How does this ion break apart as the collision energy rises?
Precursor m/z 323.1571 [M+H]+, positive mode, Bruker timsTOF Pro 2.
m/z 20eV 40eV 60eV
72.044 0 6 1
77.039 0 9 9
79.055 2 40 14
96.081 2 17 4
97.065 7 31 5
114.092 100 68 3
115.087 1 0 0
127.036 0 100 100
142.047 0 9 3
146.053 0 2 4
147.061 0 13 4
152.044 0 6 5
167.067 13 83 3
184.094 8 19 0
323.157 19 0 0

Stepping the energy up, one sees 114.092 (C6H12NO+) lose its lead to 127.036 (C7H5F2+).
1. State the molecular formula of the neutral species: C17H20F2N2O2
2. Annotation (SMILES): Fc1ccc(F)c(C(NC(=O)NC2CC3CCC2O3)C2CC2)c1
